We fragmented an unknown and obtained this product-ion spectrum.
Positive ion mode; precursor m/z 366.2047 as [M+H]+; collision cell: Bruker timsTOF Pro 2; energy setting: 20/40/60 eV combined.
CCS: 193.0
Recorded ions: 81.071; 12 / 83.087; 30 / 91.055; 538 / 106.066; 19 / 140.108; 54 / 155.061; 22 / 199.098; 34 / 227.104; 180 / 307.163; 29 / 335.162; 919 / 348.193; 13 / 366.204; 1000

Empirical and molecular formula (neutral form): C19H23N7O
Structure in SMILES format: CNC(=O)C1CCC(Nc2ncnc3c2nnn3Cc2ccccc2)CC1
